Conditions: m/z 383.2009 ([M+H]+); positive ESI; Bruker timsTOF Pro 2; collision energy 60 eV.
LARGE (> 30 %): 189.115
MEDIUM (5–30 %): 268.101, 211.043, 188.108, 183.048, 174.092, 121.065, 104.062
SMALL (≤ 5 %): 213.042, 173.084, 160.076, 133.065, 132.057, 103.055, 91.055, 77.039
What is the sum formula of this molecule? C19H30N2O4S
SMILES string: Cc1cc(S(C)(=O)=O)cc(C(=O)N(C)CCN2CC(C)OC(C)C2)c1C
